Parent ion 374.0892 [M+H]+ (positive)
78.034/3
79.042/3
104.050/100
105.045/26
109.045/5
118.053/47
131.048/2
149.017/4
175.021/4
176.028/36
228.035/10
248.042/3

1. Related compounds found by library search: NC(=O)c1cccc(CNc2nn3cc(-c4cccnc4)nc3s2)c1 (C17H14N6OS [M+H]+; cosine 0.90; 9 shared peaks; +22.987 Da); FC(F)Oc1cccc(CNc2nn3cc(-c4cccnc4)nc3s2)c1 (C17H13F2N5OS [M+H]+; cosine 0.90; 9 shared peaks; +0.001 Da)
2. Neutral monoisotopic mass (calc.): 373.0809
3. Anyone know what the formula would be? C17H13F2N5OS
4. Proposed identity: N-{[2-(difluoromethoxy)phenyl]methyl}-6-(pyridin-3-yl)imidazo[2,1-b][1,3,4]thiadiazol-2-amine
5. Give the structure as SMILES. FC(F)Oc1ccccc1CNc1nn2cc(-c3cccnc3)nc2s1
6. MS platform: Bruker timsTOF Pro 2
7. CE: 60 eV
8. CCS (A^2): 191.3
